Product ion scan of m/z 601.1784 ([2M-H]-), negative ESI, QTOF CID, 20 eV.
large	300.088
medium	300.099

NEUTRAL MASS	301.0926
FORMULA	C14H14F3NO3
